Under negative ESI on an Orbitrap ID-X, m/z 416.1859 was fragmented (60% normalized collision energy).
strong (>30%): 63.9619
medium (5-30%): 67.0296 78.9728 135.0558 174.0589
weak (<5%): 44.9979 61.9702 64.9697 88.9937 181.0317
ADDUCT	[M+HCOO]-
NEUTRAL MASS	371.1879
FORMULA	C17H29N3O4S
SMILES	COC1(CS(=O)(=O)NC2CC(Cn3cccn3)CC2O)CCCCC1
